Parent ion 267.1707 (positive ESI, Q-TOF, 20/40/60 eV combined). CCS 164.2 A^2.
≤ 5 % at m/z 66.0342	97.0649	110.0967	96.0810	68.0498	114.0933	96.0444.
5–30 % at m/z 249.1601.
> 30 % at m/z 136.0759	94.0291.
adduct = [M+H]+
formula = C14H22N2O3
smiles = CC(C)n1cccc1C(=O)NCC1(O)CCOCC1
name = N-[(4-hydroxyoxan-4-yl)methyl]-1-(propan-2-yl)-1H-pyrrole-2-carboxamide
